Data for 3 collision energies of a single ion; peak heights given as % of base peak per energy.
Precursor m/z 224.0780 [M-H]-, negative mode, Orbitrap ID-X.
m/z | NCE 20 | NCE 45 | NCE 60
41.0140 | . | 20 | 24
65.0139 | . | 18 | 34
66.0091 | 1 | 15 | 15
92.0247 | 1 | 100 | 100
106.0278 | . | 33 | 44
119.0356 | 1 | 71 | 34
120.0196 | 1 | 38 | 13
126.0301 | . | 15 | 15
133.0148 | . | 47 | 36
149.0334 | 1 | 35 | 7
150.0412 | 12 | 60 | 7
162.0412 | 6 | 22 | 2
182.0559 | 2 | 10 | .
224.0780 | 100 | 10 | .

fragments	162.0412 C6H4N5O-; 150.0412 C5H4N5O-; 149.0334 C5H3N5O-; 133.0148 C5HN4O-; 120.0196 C5H2N3O-; 119.0356 C5H3N4-; 106.0278 C4H2N4-
formula	C8H11N5O3
np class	Alkaloids; Pseudoalkaloids
name	acyclovir
smiles	Nc1nc(=O)c2ncn(COCCO)c2[nH]1
